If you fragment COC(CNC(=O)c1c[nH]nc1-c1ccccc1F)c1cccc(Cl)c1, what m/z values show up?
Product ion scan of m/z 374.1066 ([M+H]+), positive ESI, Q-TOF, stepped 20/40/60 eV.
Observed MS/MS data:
strong (>30%): 189.0466
medium (5-30%): 162.0355 342.0807 [C18H14ClFN3O+] 134.0407
weak (<5%): 133.0453
